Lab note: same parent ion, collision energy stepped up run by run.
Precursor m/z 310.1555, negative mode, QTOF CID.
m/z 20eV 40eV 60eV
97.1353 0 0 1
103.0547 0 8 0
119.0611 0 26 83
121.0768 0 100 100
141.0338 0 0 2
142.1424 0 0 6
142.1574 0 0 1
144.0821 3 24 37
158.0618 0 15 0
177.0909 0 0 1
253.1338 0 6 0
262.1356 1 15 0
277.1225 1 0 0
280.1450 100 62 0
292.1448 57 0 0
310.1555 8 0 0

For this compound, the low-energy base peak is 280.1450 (C17H18N3O-) and the high-energy base peak is 121.0768 (C7H9N2-).
- Ion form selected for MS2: [M-H]-
- Annotated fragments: 292.1448 C18H18N3O-; 280.1450 C17H18N3O-; 262.1356 C17H16N3-; 158.0618 C10H8NO-; 144.0821 C10H10N-; 121.0768 C7H9N2-; 119.0611 C7H7N2-
- Composition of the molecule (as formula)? C18H21N3O2
- Suggested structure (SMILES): O=C(c1[nH]nc2c1CCCC2)N1CCc2ccccc2C1CO
